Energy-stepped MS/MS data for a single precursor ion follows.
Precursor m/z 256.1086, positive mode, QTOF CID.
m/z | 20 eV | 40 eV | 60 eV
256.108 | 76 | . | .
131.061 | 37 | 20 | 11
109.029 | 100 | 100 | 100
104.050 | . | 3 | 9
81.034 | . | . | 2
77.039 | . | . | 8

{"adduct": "[M+H]+", "fragments": "131.061 C8H7N2+, 109.029 C6H5O2+", "formula": "C14H13N3O2", "smiles": "Cc1occc1C(=O)NCc1nc2ccccc2[nH]1", "name": "N-[(1H-1,3-benzodiazol-2-yl)methyl]-2-methylfuran-3-carboxamide"}
